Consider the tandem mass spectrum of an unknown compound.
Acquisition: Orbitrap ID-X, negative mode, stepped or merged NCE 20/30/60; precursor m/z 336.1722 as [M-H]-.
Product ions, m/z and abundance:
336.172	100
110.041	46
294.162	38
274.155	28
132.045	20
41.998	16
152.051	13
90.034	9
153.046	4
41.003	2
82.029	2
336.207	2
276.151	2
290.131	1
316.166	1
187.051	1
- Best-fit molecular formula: C17H24FN3O3
- Canonical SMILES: OCC(CC)N1CCN(C(=O)c2cc(NC(C)=O)ccc2F)CC1
